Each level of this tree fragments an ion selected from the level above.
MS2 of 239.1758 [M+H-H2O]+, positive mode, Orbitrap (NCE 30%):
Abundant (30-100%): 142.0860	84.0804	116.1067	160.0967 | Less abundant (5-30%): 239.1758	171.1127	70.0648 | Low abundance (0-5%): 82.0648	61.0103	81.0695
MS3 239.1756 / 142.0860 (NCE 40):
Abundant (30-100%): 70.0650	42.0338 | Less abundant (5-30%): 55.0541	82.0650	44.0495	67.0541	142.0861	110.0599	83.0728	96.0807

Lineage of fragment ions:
C13H23N2O2+, minus C6H11N gives C7H12NO2+
Neutral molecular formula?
C13H24N2O3
Structural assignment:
COC1CCCN(C(=O)NCCC2(O)CCC2)C1
